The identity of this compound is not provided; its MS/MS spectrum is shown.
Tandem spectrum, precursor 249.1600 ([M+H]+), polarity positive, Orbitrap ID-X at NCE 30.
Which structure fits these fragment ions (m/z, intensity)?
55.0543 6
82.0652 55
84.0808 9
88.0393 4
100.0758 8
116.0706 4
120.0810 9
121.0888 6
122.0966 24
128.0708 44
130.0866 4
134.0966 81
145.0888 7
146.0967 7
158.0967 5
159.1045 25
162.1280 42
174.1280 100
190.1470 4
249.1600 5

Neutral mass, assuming [M+H]+: 249.1600 - 1.0073 = 248.1527 Da.
The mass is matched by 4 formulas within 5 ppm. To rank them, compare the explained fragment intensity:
C14H20N2O2 +1.0 ppm, 100%
C11H21FN2O3 -3.6 ppm, 30%
C7H20N8S -1.8 ppm, 16%
Formula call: C14H20N2O2 | +1.0 ppm | RDBE 6
What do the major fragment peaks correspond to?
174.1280 C12H16N+, loss of glycine (C2H5NO2)
162.1280 C11H16N+, loss of C3H5NO2
159.1045 C11H13N+, loss of C3H8NO2
134.0966 C9H12N+, loss of C5H9NO2
128.0708 C6H10NO2+, loss of C8H11N
122.0966 C8H12N+, loss of C6H9NO2
82.0652 C5H8N+, loss of C9H13NO2
In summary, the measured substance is CCC1CN(C)c2ccccc2CN1CC(=O)O, of composition C14H20N2O2.
